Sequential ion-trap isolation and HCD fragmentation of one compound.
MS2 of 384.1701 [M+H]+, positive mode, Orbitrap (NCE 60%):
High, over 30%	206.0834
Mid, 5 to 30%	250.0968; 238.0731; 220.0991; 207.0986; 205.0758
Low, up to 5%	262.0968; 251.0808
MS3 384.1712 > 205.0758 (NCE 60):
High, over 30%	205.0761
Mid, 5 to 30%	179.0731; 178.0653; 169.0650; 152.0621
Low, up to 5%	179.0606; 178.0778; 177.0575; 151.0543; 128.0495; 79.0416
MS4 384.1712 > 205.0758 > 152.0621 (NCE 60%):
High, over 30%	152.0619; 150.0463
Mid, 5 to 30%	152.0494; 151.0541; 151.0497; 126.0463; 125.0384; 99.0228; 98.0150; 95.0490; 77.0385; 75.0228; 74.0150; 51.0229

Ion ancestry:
C24H22N3O2+ -(C10H13NO2)-> C14H9N2+
formula	C24H21N3O2
smiles	c1cc(-c2cc(C(=O)NC(CO)Cc3ccccc3)c3ccccc3n2)ccn1
